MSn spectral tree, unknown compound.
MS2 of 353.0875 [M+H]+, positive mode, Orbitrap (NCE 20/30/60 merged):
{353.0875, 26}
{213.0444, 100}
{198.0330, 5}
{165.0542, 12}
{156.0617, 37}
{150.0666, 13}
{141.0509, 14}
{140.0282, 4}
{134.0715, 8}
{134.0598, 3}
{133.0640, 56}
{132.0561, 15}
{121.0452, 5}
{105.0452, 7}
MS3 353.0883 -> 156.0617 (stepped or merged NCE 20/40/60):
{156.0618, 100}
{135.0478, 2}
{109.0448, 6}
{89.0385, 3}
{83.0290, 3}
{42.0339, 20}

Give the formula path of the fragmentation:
C15H15F2N4O2S+ -(C7H7N3O2S)-> C8H8F2N+
1. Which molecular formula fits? C15H14F2N4O2S
2. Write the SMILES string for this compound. CC(NS(=O)(=O)c1cnc2c(cnn2C)c1)c1c(F)cccc1F
